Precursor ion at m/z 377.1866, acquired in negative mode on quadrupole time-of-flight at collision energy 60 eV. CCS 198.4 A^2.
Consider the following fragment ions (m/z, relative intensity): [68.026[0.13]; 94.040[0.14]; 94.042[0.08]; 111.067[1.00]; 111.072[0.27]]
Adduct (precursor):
[M+Cl]-
Assigned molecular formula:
C18H26N6O
SMILES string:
CC(NC(=O)NCC1CCN(Cc2ccccc2)CC1)c1nc[nH]n1
